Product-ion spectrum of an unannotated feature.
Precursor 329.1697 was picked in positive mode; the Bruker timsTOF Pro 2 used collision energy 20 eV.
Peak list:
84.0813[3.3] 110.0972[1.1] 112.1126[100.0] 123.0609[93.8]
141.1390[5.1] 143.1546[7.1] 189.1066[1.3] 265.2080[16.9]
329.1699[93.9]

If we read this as [M+H]+, the neutral should be 329.1697 - 1.0073 = 328.1624 Da.
The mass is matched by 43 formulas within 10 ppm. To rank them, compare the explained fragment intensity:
C16H25FN2O2S +1.1 ppm, 99%
C14H19F3N6 +0.3 ppm, 92%
C16H22F2N2O3 +7.8 ppm, 92%
Going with C16H25FN2O2S here - most fragments fit it, +1.1 ppm off, RDBE 5.
Fragment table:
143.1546 C8H19N2+, loss of C8H7FO2S
141.1390 C8H17N2+, loss of C8H9FO2S
123.0609 C8H8F+, loss of C8H18N2O2S
112.1126 C7H14N+, loss of C9H12FNO2S
84.0813 C5H10N+, loss of C11H16FNO2S; tetrahydropyridinium (piperidine type)
The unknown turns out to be N-(1,2-dimethylpiperidin-4-yl)-1-(2-fluoro-4-methylphenyl)-N-methylmethanesulfonamide; its formula is C16H25FN2O2S and its SMILES is Cc1ccc(CS(=O)(=O)N(C)C2CCN(C)C(C)C2)c(F)c1.
